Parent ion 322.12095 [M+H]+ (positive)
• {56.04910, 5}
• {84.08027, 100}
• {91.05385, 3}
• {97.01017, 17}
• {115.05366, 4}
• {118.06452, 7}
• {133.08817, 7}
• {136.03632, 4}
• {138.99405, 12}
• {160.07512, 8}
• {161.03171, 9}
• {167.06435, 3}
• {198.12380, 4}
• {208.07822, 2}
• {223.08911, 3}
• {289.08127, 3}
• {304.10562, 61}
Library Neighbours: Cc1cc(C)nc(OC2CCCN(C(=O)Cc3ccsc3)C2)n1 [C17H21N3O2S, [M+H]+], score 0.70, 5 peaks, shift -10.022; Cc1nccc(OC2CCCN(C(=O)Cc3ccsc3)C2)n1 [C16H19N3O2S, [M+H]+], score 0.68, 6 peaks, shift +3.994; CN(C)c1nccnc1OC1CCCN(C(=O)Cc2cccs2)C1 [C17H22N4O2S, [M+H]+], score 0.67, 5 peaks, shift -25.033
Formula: C15H19N3O3S
Diagnostic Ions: 84.08027 = tetrahydropyridinium (piperidine type)
Groups: amide; piperidine; thiophene
Name: 1-{3-[(3-methyl-1,2,4-oxadiazol-5-yl)methoxy]piperidino}-2-(3-thienyl)-1-ethanone
Smiles: Cc1noc(COC2CCCN(C(=O)Cc3ccsc3)C2)n1
Instrument: Orbitrap ID-X
Collision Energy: NCE 45
